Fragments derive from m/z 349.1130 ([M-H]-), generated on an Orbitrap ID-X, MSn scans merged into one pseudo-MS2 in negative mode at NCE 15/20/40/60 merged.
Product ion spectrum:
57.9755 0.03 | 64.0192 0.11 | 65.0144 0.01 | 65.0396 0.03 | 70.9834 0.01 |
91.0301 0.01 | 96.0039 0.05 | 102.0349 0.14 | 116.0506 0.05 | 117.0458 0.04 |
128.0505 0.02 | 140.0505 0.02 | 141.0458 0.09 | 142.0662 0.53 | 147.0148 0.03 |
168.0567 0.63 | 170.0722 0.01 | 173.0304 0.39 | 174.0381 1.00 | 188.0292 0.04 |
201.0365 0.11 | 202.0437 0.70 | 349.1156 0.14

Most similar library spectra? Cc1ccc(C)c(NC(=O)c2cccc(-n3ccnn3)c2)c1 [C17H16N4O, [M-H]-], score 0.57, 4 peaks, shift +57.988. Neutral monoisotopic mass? 350.1201. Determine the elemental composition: C19H18N4OS. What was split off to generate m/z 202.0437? C9H9NO. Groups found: amide, thioether, benzene ring, pyridine. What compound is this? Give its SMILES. Cc1ccc(CNC(=O)CSc2ccc(-c3ccncc3)nn2)cc1.
